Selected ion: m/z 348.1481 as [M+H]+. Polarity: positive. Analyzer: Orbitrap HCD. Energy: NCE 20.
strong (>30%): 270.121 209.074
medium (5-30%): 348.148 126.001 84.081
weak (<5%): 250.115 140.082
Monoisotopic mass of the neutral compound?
347.1416
Formula, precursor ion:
C16H22N5O2S+
Write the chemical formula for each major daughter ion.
209.074 C10H13N2OS+, 126.001 C5H4NOS+, 84.081 C5H10N+
Note: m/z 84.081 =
C5H10N+
Neutral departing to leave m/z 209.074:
C6H9N3O
Are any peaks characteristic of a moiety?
84.081 = tetrahydropyridinium (piperidine type)
Which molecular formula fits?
C16H21N5O2S
What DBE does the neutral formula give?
9
Functional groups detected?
amide, piperidine, thiazole
Structural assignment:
Cc1ncsc1C(=O)N1CCCC(Oc2nccnc2N(C)C)C1
